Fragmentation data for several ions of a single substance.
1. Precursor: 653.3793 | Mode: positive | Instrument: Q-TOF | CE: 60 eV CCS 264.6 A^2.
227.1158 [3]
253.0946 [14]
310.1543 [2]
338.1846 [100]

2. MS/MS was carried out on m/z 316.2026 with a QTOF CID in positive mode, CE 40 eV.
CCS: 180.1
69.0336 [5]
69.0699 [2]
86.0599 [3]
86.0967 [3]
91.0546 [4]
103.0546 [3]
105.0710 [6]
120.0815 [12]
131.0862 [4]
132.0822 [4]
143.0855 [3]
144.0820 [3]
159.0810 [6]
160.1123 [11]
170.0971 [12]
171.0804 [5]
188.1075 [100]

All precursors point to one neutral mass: 315.1950 from 653.3793 as [2M+Na]+; 315.1953 from 316.2026 as [M+H]+.
Q: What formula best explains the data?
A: C18H25N3O2
Q: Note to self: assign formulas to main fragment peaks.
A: from the [2M+Na]+ precursor, 338.1846 C18H25N3NaO2+, 253.0946 C13H14N2NaO2+, 227.1158 C12H16N2NaO+
Q: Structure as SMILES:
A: O=C(NCC1CCC1)NC(CN1CCCC1=O)c1ccccc1
